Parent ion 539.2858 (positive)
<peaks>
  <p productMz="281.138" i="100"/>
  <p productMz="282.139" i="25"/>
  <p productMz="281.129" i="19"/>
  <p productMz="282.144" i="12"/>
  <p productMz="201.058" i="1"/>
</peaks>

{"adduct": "[2M+Na]+", "formula": "C14H18N4O", "rdbe": "8", "instrument": "Bruker timsTOF Pro 2", "collision_energy": "20/40/60 eV combined", "ccs": "241.2"}
